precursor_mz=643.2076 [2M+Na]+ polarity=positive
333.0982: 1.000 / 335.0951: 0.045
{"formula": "C15H19ClN2O3", "instrument": "Bruker timsTOF Pro 2", "collision_energy": "stepped 20/40/60 eV", "ccs": "244.0"}
